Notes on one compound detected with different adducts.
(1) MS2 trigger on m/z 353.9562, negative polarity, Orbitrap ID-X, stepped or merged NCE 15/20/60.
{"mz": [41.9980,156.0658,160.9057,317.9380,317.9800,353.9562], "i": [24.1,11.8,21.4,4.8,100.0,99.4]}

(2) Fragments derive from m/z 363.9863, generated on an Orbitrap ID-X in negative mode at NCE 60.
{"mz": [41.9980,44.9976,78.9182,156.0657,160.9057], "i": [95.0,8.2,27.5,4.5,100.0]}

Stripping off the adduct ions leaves 318.9868 from 353.9562 as [M+Cl]-, 318.9881 from 363.9863 as [M+HCOO]-.
{"formula": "C11H14BrNO3S", "fragments": "from the [M+HCOO]- precursor, 78.9182 Br-; 41.9980 CNO-", "smiles": "O=C(NCC1(O)CCOCC1)c1cc(Br)cs1"}
